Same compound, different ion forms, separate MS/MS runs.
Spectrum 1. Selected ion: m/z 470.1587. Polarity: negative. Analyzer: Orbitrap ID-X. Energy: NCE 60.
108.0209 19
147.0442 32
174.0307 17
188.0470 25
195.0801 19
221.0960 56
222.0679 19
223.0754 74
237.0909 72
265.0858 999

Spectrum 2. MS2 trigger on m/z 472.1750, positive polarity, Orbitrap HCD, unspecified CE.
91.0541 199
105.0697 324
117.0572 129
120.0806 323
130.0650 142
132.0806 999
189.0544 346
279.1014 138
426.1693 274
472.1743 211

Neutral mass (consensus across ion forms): 471.1660 from 470.1587 as [M-H]-, 471.1677 from 472.1750 as [M+H]+
Which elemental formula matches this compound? C28H25NO6. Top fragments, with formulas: from the [M-H]- precursor, 265.0858 C17H13O3-, 237.0909 C16H13O2-, 223.0754 C15H11O2-, 221.0960 C16H13O-, 147.0442 C9H7O2-. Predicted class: Amino acids, peptides, and analogues. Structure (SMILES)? c1ccccc1Cc1c(C)c2ccc(OCC(=O)NC(Cc3ccccc3)C(=O)O)cc2oc1=O.
